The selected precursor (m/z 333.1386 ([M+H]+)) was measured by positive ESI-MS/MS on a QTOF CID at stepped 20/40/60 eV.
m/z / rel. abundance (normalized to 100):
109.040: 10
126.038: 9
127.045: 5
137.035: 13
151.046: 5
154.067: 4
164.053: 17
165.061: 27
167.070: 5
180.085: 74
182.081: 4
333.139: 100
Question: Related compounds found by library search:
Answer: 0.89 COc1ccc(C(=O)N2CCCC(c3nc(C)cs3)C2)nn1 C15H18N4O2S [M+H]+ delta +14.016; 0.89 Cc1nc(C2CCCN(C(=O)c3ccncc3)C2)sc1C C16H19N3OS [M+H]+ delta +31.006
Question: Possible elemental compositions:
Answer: C16H20N4O2S (+1.9 ppm), C13H26F2O3S2 (+6.6 ppm), C13H24N4O2S2 (-8.3 ppm); 65 CHNOPSFCl formulas within 10 ppm
Question: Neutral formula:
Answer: C16H20N4O2S
Question: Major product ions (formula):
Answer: 180.085 C10H14NS+, 165.061 C9H11NS+, 164.053 C9H10NS+, 137.035 C6H5N2O2+, 109.040 C5H5N2O+
Question: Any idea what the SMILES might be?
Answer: COc1ccc(C(=O)N2CCCC(c3nc(C)c(C)s3)C2)nn1
